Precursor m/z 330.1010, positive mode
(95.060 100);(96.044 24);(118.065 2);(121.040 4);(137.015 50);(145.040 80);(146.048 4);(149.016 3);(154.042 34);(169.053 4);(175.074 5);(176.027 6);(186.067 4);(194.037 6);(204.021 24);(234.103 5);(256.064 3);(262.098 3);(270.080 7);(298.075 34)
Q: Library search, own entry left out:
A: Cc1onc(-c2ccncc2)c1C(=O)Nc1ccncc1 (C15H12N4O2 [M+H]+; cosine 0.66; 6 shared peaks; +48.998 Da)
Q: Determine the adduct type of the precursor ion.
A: [M+H]+
Q: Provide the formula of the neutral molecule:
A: C17H16ClN3O2
Q: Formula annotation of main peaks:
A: 298.075 C16H13ClN3O+, 270.080 C15H13ClN3+, 154.042 C8H9ClN+, 145.040 C8H5N2O+, 137.015 C8H6Cl+
Q: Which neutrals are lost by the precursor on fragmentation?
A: CH4O (methanol) to 298.075
Q: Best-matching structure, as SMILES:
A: COC(CNc1cc(=O)n2ccccc2n1)c1ccccc1Cl
Q: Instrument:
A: Orbitrap ID-X
Q: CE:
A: 45% (normalized)
